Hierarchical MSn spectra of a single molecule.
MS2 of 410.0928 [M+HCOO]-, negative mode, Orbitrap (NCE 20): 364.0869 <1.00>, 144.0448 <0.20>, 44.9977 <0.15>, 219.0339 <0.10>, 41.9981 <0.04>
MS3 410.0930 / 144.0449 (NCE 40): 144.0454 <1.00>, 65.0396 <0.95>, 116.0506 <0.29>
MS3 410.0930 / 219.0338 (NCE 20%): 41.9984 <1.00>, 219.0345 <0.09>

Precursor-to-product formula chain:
C19H16N5O4S-, minus C10H9NO3 gives C9H7N4OS-
Question: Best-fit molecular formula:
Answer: C18H15N5O2S
Question: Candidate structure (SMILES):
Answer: O=C(Cc1csc(-c2ncccn2)n1)NCc1ccc2c(c1)CC(=O)N2
